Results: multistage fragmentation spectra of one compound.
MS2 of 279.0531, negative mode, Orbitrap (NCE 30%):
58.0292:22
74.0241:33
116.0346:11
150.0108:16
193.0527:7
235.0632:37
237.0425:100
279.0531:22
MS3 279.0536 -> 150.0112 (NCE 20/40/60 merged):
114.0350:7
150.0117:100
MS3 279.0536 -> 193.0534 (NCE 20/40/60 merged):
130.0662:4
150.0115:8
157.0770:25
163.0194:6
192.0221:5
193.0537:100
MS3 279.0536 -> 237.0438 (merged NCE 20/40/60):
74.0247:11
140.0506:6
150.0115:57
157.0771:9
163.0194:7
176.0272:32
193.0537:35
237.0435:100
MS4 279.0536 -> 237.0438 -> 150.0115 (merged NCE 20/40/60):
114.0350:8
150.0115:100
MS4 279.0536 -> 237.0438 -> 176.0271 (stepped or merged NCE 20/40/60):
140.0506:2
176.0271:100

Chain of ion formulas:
C13H12ClN2O3- -(C5H7NO3)-> C8H5ClN-
C13H12ClN2O3- -(C3H2O3)-> C10H10ClN2-
C13H12ClN2O3- -(C2H2O)-> C11H10ClN2O2- -(C3H5NO2)-> C8H5ClN-
C13H12ClN2O3- -(C2H2O)-> C11H10ClN2O2- -(CH3NO2)-> C10H7ClN-
Note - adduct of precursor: [M-H]-
What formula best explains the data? C13H13ClN2O3
SMILES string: CC(=O)NC(Cc1c[nH]c2c(Cl)cccc12)C(=O)O
